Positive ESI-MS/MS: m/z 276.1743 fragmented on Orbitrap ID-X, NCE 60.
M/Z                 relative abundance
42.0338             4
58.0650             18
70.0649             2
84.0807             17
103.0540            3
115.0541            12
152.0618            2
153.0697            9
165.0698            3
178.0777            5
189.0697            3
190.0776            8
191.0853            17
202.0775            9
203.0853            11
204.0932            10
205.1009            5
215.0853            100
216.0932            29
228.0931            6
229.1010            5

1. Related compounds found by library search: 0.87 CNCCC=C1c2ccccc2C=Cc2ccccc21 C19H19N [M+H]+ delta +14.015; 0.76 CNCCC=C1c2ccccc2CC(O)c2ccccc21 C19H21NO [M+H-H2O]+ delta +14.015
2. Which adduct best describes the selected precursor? [M+H]+
3. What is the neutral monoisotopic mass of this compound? 275.1674
4. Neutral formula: C20H21N
5. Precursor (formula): C20H22N+
6. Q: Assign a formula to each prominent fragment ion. 216.0932 C17H12+, 215.0853 C17H11+, 58.0650 C3H8N+
7. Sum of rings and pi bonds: 11
8. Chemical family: Benzenoids > Dibenzocycloheptenes
9. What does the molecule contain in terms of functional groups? tertiary amine; benzene ring
10. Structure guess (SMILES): CN(C)CCC=C1c2ccccc2C=Cc2ccccc21
11. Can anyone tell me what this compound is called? cyclobenzaprine
